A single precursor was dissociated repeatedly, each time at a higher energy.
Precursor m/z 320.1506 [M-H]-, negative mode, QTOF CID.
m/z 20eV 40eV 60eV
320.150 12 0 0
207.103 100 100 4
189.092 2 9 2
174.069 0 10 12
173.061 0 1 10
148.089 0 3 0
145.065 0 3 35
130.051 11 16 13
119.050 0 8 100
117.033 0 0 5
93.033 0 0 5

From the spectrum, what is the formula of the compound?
C17H23NO5
Elucidated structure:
COc1ccc(CCCCC(=O)N2CCOCC2C(=O)O)cc1
